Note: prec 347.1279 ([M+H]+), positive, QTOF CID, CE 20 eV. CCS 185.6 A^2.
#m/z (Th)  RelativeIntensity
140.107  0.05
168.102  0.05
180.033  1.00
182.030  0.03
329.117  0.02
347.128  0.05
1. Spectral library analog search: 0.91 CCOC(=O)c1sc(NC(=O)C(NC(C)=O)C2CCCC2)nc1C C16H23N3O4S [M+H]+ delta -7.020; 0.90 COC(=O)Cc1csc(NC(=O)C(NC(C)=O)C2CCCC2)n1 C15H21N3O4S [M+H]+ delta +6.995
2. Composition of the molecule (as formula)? C17H19ClN4O2
3. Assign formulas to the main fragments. 180.033 C8H7ClN3+; 168.102 C9H14NO2+; 140.107 C8H14NO+
4. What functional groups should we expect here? amide; pyridine; aryl chloride
5. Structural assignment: c1c(Cl)cnc2nc(NC(=O)C(C)NC(=O)C3CCCC3)ccc12
6. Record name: N-(6-chloro-1,8-naphthyridin-2-yl)-2-(cyclopentylformamido)propanamide
